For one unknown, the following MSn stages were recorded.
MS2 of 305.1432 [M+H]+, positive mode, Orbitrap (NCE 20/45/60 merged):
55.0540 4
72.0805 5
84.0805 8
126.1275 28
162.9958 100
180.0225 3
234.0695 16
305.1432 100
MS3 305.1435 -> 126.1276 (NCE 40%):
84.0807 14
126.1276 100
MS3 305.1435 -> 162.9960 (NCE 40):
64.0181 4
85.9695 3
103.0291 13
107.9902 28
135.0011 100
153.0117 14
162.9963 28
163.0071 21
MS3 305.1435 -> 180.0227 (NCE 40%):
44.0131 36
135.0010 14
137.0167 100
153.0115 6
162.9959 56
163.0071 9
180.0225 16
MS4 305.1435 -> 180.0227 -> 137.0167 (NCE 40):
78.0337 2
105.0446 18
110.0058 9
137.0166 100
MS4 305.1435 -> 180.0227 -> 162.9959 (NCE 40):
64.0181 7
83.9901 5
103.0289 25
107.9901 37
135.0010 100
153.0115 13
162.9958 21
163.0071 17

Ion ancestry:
C15H21N4OS+ -(C7H5N3OS)-> C8H16N+
C15H21N4OS+ -(C8H18N2)-> C7H3N2OS+
C15H21N4OS+ -(C8H15N)-> C7H6N3OS+ -(CHNO)-> C6H5N2S+
C15H21N4OS+ -(C8H15N)-> C7H6N3OS+ -(H3N)-> C7H3N2OS+
1. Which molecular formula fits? C15H20N4OS
2. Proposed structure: O=C(NCCCCN1CCCC1)c1ccc2nsnc2c1
